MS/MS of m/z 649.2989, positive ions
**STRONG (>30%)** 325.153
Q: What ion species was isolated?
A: [2M+H]+
Q: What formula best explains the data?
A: C17H19F3N2O
Q: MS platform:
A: Bruker timsTOF Pro 2
Q: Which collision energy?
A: 20 eV
Q: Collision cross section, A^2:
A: 255.9
